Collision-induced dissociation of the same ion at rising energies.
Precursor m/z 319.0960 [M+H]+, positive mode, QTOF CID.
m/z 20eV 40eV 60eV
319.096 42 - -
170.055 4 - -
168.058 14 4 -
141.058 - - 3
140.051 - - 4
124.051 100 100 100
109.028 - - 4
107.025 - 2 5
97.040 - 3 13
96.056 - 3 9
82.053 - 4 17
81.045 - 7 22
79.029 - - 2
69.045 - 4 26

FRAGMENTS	168.058 C9H11ClN+; 124.051 C5H6N3O+; 97.040 C4H5N2O+; 82.053 C4H6N2+; 81.045 C4H5N2+; 69.045 C3H5N2+
FORMULA	C15H15ClN4O2
NAME	2-(7-chloro-1,2,3,4-tetrahydroisoquinolin-2-yl)-N-(1-methyl-1H-pyrazol-4-yl)-2-oxoacetamide
SMILES	Cn1cc(NC(=O)C(=O)N2CCc3ccc(Cl)cc3C2)cn1
